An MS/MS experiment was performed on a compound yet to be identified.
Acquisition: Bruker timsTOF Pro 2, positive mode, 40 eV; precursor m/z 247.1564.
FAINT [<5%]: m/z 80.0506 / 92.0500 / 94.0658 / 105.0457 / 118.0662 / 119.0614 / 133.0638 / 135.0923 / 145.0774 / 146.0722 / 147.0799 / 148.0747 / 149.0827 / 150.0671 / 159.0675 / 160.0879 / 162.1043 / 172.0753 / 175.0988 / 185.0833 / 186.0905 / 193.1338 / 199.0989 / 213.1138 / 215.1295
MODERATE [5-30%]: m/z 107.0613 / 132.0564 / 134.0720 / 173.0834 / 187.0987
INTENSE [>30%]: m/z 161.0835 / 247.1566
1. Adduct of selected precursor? [M+H]+
2. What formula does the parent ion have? C13H19N4O+
3. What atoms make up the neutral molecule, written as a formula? C13H18N4O
4. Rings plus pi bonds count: 7
5. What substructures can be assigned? methoxy, aniline nitrogen, pyridine, piperidine
6. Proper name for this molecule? 4-methoxy-1-{7-methyl-[1,2,4]triazolo[1,5-a]pyridin-5-yl}piperidine
7. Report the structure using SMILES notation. c1(C)cc(N2CCC(OC)CC2)n2ncnc2c1
